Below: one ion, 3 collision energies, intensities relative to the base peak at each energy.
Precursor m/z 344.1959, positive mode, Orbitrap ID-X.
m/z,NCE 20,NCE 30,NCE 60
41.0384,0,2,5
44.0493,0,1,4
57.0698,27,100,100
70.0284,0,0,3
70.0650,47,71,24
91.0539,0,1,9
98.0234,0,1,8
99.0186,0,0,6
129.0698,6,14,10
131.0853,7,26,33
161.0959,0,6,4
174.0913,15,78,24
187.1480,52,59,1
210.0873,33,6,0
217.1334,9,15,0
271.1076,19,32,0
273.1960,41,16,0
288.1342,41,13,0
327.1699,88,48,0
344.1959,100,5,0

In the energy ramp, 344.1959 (C19H26N3O3+) starts as the base peak and 57.0698 (C4H9+) ends as it.
- Which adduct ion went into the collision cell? [M+H]+
- Propose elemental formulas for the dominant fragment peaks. 327.1699 C19H23N2O3+; 288.1342 C15H18N3O3+; 273.1960 C17H25N2O+; 271.1076 C15H15N2O3+; 217.1334 C13H17N2O+; 210.0873 C9H12N3O3+; 187.1480 C14H19+; 174.0913 C11H12NO+
- Formula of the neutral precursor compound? C19H25N3O3
- Which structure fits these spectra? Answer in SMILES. CC(C)(C)c1ccc(C2CCCN2C(=O)CC2NC(=O)NC2=O)cc1
